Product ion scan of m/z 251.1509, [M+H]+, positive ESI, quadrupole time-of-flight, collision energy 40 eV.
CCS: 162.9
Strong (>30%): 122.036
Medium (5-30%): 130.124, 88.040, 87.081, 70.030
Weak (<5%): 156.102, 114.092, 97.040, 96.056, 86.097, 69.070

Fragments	130.124 C7H16NO+; 122.036 C5H4N3O+; 88.040 C3H6NO2+; 87.081 C5H11O+; 70.030 C3H4NO+
Formula	C12H18N4O2
Groups	urea; morpholine
Smiles	O1CCN(C(=O)Nc2ccnnc2)C(C)C1(C)C
Name	2,2,3-trimethyl-N-(pyridazin-4-yl)morpholine-4-carboxamide
